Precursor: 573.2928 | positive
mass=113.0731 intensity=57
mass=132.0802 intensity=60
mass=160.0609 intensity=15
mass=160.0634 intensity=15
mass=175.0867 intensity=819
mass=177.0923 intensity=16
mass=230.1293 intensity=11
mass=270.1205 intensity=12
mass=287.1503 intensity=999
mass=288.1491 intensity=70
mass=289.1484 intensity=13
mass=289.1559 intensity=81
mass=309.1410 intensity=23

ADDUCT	[2M+H]+
FORMULA	C15H18N4O2
PRECURSOR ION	C30H37N8O4+
FRAGMENTS	287.1503 C15H19N4O2+; 175.0867 C10H11N2O+; 132.0802 C9H10N+
GROUPS	lactam; aniline nitrogen; benzene ring
SMILES	CC(C)c1noc(CNc2cccc3c2CCNC3=O)n1
INSTRUMENT	Bruker timsTOF Pro 2
COLLISION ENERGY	40 eV
CCS	223.2
